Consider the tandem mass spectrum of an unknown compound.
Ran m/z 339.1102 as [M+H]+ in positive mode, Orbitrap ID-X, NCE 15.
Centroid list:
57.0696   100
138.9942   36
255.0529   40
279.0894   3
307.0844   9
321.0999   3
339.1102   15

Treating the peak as [M+H]+ leaves a neutral of 339.1102 - 1.0073 = 338.1029 Da.
Accurate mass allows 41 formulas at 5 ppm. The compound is C16H19ClN2O4 (-1.2 ppm, 8 rings plus double bonds).
Peak-by-peak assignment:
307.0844 C15H16ClN2O3+, loss of methanol (CH4O)
255.0529 C11H12ClN2O3+, loss of C5H8O
138.9942 C7H4ClO+, loss of C9H16N2O3
57.0696 C4H9+, loss of C12H11ClN2O4; butyl cation
Here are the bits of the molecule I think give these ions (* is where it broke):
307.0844 *C(=O)C1=NN(C(=O)c2cccc(Cl)c2)C(O)(C(C)(C)C)C1
255.0529 *CC(=NN(*)C(=O)c1cccc(Cl)c1)C(=O)OC
138.9942 *C(=O)c1cccc(Cl)c1
57.0696 *C(C)(C)C
Record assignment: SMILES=COC(=O)C1=NN(C(=O)c2cccc(Cl)c2)C(O)(C(C)(C)C)C1; formula=C16H19ClN2O4
FYI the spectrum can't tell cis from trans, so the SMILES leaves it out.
